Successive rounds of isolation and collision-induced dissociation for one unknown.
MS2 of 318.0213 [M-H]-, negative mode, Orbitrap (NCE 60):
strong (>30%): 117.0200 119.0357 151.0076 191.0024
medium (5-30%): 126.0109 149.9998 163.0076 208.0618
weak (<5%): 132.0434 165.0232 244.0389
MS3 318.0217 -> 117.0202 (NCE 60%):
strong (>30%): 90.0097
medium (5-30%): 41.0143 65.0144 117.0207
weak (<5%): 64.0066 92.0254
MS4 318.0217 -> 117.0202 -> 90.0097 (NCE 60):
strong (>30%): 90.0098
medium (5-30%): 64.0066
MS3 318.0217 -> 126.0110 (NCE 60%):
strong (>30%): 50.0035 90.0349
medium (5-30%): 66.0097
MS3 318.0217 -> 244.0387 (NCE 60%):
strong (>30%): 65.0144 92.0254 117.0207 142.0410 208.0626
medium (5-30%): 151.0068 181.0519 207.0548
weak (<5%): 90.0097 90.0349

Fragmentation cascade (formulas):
C13H9ClN5OS- -(C8H8ClNOS)-> C5HN4- -(CHN)-> C4N3-
C13H9ClN5OS- -(C7H4N4OS)-> C6H5ClN-
Identify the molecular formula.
C13H10ClN5OS
Suggested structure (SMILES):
O=C(CSc1ncnc2nc[nH]c12)Nc1ccccc1Cl
